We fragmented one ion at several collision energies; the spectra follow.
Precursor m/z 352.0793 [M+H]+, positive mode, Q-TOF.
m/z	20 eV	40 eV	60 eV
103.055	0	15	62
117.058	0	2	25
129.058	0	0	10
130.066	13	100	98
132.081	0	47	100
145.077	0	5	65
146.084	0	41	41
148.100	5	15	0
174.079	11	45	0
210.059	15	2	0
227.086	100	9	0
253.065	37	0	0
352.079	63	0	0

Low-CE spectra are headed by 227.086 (C10H15N2O2S+); high-CE spectra are headed by 132.081 (C9H10N+).
Peak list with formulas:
253.065 C11H13N2O3S+, 227.086 C10H15N2O2S+, 210.059 C10H12NO2S+, 174.079 C10H10N2O+, 148.100 C9H12N2+, 146.084 C9H10N2+, 145.077 C9H9N2+, 132.081 C9H10N+
Composition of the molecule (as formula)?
C15H17N3O3S2
Report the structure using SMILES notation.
CS(=O)(=O)Nc1cccc2c1CCN(C(=O)Nc1ccsc1)C2
